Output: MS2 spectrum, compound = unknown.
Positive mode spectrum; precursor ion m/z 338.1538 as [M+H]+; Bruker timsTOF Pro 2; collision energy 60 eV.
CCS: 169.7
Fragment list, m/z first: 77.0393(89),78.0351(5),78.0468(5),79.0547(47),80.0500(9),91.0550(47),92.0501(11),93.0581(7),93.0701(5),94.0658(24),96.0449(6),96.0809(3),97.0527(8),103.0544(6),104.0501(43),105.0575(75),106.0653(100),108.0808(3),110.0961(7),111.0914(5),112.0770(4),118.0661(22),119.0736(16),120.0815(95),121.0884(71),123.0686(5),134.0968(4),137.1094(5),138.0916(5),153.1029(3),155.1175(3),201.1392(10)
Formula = C16H23N3O3S
Smiles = CN(C)c1cccc(S(=O)(=O)N2CCC3(CC2)CNC(=O)C3)c1
